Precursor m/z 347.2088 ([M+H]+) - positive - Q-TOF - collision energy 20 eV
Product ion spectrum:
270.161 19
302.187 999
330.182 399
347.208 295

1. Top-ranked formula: C18H26N4O3
2. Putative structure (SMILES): COC1CC(C(N)=O)N(c2ccc(C(=O)N3CCC(C)CC3)cn2)C1
